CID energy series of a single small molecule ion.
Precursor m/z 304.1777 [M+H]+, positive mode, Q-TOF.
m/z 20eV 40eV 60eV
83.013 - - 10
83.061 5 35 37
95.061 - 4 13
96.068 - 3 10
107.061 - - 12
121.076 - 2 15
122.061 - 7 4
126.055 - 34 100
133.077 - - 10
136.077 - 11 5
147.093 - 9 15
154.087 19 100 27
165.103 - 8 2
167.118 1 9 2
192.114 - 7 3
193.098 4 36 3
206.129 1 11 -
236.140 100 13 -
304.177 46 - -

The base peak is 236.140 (C12H18N3O2+) when the collision energy is low and 126.055 (C6H8NO2+) when it is high.
1. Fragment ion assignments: 236.140 C12H18N3O2+; 206.129 C11H16N3O+; 193.098 C10H13N2O2+; 154.087 C8H12NO2+; 147.093 C9H11N2+; 136.077 C8H10NO+; 133.077 C8H9N2+; 126.055 C6H8NO2+
2. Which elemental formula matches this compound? C15H21N5O2
3. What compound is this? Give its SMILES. Cn1ccnc1C1OCCCC1C(=O)NCCn1ccnc1
